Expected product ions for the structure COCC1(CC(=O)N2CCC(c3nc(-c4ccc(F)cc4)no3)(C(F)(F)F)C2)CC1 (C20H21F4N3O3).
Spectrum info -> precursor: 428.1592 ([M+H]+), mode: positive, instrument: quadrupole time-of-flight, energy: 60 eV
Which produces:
(163.031,999)
(135.036,402) [C7H4FN2+]
(146.042,292) [C6H6F2NO+]
(149.051,291) [C8H6FN2+]
(95.029,230) [C6H4F+]
(99.081,97) [C6H11O+]
(118.047,84) [C5H6F2N+]
(98.040,70)
(67.054,52) [C5H7+]
(119.030,37)
(127.043,33)
(262.079,31) [C13H10F2N3O+]
(85.064,30) [C5H9O+]
(122.041,29)
(77.020,28) [C3H3F2+]
CCS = 197.1
